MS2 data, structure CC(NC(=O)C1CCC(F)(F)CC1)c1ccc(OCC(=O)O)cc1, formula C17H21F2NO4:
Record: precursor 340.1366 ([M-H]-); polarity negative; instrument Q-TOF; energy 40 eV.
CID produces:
m/e;intensity
119.050;1.00
121.049;0.04
142.067;0.76
162.066;0.08
